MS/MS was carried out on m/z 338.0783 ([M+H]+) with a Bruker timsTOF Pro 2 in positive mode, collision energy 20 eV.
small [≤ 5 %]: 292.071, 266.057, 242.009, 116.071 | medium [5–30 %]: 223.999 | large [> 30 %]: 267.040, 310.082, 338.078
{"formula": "C15H13F2N3O2S", "groups": "amide; lactam; benzene ring; piperazine; thiazole; aryl fluoride", "smiles": "C1CNC(=O)C(C)N1C(=O)c1csc(-c2ccc(F)c(F)c2)n1"}
